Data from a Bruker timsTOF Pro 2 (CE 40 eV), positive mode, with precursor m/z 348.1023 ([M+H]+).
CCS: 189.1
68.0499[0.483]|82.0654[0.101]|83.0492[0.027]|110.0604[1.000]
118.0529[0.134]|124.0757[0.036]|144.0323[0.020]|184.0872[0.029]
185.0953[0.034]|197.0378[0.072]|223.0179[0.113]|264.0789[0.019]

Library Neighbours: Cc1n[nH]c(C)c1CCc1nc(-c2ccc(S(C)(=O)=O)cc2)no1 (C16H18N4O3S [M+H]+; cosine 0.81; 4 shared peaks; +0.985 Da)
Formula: C16H17N3O4S
Fragments: 118.0529 C7H6N2+; 110.0604 C6H8NO+; 68.0499 C4H6N+
Smiles: c1(C)noc(C)c1CCc1nc(-c2ccc(S(C)(=O)=O)cc2)no1
